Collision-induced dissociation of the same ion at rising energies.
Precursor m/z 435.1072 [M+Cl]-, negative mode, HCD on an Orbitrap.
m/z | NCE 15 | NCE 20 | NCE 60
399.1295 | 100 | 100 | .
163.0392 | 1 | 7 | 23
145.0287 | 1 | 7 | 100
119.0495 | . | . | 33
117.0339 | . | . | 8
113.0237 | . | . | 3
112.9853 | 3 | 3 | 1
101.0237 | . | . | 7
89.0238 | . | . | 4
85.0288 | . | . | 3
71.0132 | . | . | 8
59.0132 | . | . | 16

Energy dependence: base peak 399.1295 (C18H23O10-) at low CE -> 145.0287 (C9H5O2-) at high CE.
fragments	399.1295 C18H23O10-; 163.0392 C9H7O3-; 145.0287 C9H5O2-; 119.0495 C8H7O-; 59.0132 C2H3O2-
formula	C18H24O10
class	Lipids and lipid-like molecules > Glycerolipids
smiles	O=C(C=Cc1ccc(O)cc1)OC(CO)COC1OC(CO)C(O)C(O)C1O
name	Regaloside H
